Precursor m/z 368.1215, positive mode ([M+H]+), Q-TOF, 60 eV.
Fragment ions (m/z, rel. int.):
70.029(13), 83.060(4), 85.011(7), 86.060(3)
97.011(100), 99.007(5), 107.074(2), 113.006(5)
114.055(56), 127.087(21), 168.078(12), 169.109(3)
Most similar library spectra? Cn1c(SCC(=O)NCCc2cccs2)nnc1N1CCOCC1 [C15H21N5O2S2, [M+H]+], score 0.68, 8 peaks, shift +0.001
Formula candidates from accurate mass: C8H18F4N7O3P (-0.7 ppm), C15H21N5O2S2 (+1.5 ppm), C15H13F4N7 (-7.2 ppm), C9H21ClF3N7OS (-7.3 ppm); 109 CHNOPSFCl formulas within 10 ppm
Suggest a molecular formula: C15H21N5O2S2
SMILES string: S(CC(=O)N(C)Cc1ccsc1)c1nnc(N2CCOCC2)n1C
Compound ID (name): N-methyl-2-{[4-methyl-5-(morpholin-4-yl)-4H-1,2,4-triazol-3-yl]sulfanyl}-N-[(thiophen-3-yl)methyl]acetamide
